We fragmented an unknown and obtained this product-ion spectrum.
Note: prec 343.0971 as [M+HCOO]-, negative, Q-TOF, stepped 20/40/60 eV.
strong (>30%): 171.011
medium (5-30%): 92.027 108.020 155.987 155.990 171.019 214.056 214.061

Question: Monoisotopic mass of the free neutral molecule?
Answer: 298.0987
Question: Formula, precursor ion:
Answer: C14H19N2O6S-
Question: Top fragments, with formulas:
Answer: 214.056 C9H12NO3S-; 171.011 C7H7O3S-; 155.987 C6H4O3S-; 92.027 C6H4O-
Question: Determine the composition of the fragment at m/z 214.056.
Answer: C9H12NO3S-
Question: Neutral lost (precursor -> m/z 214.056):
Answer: C5H7NO3
Question: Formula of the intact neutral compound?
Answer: C13H18N2O4S
Question: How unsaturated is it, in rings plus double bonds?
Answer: 6
Question: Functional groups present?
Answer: urea, benzene ring
Question: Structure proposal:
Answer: CS(=O)(=O)c1ccc(OCCNC(=O)NC2CC2)cc1
